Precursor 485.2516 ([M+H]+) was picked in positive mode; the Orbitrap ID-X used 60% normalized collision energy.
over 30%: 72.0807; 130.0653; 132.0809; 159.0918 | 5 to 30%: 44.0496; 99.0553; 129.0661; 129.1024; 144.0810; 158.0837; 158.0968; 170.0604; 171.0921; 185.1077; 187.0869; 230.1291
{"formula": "C24H32N6O5", "smiles": "O=C1NCC(=O)NC(C)C(=O)NC(Cc2c[nH]c3ccccc23)C(=O)NC(C)C(=O)NC1C(C)C"}
